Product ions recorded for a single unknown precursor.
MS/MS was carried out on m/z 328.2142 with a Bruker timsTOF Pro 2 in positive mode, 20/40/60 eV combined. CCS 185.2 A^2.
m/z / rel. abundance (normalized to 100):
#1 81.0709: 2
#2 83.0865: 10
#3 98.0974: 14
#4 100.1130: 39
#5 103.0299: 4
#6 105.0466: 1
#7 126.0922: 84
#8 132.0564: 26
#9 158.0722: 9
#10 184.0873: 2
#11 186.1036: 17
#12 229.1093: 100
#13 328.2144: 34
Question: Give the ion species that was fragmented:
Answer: [M+H]+
Question: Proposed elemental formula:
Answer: C18H25N5O
Question: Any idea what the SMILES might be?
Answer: N#Cc1ccc(N2CCC(NC(=O)N3CCCCCC3)CC2)nc1
Question: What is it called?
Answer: N-[1-(5-cyanopyridin-2-yl)piperidin-4-yl]azepane-1-carboxamide
